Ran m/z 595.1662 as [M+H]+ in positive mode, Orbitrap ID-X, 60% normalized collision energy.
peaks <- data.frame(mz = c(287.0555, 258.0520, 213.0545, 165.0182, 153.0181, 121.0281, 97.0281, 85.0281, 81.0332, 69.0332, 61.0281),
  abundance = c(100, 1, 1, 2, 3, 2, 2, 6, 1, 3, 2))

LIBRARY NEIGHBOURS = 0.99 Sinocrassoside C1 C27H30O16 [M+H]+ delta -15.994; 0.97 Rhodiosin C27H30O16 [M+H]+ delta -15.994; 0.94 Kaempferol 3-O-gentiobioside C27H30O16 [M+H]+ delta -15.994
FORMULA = C27H30O15
PRECURSOR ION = C27H31O15+
FRAGMENTS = 287.0555 C15H11O6+, 85.0281 C4H5O2+
DIAGNOSTIC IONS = 153.0181 = flavonoid A-ring RDA ion (1,3A+)
NP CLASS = Shikimates and Phenylpropanoids > Flavonoids
SMILES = CC1OC(Oc2cc(O)c3c(=O)c(OC4OC(CO)C(O)C(O)C4O)c(-c4ccc(O)cc4)oc3c2)C(O)C(O)C1O
REPORTED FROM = Vicia faba, Arabidopsis thaliana, Sinocrassula indica, among others
